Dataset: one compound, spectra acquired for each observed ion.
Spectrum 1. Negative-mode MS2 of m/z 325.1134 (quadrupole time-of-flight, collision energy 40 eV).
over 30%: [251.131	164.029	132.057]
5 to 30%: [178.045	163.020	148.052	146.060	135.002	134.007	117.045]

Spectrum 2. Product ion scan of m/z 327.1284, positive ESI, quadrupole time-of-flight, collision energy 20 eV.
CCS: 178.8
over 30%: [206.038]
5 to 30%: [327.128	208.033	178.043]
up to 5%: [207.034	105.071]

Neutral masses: 326.1207 from 325.1134 as [M-H]-; 326.1211 from 327.1284 as [M+H]+.
FORMULA: C17H18N4OS
FRAGMENTS: from the [M+H]+ precursor, 207.034 C8H7N4OS+, 206.038 C9H8N3OS+, 178.043 C8H8N3S+, 105.071 C8H9+
SMILES: C(Sc1nnc(C)c(C)c1C#N)C(=O)NCc1cccc(C)c1
